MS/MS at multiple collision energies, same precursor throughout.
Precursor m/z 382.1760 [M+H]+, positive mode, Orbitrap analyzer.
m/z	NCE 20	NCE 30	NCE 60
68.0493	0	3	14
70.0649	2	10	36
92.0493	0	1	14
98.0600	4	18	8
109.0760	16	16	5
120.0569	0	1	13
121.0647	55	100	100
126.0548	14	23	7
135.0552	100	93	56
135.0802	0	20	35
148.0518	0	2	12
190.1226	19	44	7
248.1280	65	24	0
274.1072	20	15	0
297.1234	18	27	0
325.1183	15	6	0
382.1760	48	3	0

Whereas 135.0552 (C7H7N2O+) is the most intense fragment under gentle conditions, 121.0647 (C8H9O+) prevails under harsh ones.
Fragments	325.1183 C18H17N2O4+; 297.1234 C17H17N2O3+; 274.1072 C15H16NO4+; 248.1280 C14H18NO3+; 190.1226 C12H16NO+; 148.0518 C9H8O2+; 135.0802 C9H11O+; 135.0552 C7H7N2O+
Formula	C21H23N3O4
Smiles	COc1ccc(C2C(C(=O)NCc3ccncc3)OCC(=O)N2C2CC2)cc1
